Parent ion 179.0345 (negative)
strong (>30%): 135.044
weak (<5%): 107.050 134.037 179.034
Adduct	[M-H]-
Neutral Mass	180.0423
Candidate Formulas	C7H10F2OS (-1.5 ppm), C4H9ClN4O2 (+2.1 ppm), C9H8O4 (-2.7 ppm), C10H9FS (+4.9 ppm)
Formula	C9H8O4
Fragments	135.044 C8H7O2-, 134.037 C8H6O2-
Class	Hydroxycinnamic acids and derivatives
Np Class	Shikimates and Phenylpropanoids / Phenylpropanoids (C6-C3)
Smiles	O=C(O)C=Cc1ccc(O)c(O)c1
Name	caffeic acid
Reported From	Vitis vinifera, Olea europaea, Actaea racemosa and others
Instrument	Orbitrap ID-X
Collision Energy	NCE 30%
